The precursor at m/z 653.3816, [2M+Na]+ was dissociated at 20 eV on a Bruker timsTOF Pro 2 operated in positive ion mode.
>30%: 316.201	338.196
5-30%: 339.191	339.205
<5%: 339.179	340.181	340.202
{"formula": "C18H25N3O2"}
